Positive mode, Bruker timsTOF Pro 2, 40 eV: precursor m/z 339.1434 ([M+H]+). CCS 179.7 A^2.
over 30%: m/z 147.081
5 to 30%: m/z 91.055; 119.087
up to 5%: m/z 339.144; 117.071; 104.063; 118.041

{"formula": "C16H17F3N4O", "smiles": "FC(F)(F)c1nnc2n1CCN(C(=O)c1ccc(CCC)cc1)C2"}
